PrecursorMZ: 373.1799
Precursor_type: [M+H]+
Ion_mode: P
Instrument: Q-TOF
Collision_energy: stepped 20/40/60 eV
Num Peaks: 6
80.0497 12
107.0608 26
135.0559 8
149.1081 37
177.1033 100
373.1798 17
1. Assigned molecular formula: C20H25ClN4O
2. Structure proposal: CCCn1ncc(C(=O)NC2CCN(c3cccc(Cl)c3)C2)c1C1CC1
3. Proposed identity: N-[1-(3-chlorophenyl)pyrrolidin-3-yl]-5-cyclopropyl-1-propyl-1H-pyrazole-4-carboxamide
